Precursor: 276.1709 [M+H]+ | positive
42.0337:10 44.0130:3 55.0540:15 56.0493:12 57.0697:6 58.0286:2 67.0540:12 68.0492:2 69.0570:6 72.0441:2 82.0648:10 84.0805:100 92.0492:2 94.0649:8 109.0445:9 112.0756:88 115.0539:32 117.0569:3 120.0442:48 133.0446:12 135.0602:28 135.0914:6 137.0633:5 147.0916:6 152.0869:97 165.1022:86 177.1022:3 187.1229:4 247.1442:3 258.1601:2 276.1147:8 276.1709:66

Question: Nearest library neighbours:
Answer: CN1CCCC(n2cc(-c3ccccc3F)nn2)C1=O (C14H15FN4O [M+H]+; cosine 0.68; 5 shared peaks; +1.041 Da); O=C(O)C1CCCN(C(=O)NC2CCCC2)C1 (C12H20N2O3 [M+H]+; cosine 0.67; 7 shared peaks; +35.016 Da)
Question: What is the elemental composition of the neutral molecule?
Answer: C15H21N3O2
Question: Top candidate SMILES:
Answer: C(=O)(Nc1ccc(C(=O)NCC)cc1)C1(C)CCNC1
Question: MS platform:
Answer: Orbitrap ID-X
Question: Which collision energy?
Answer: merged NCE 20/30/60
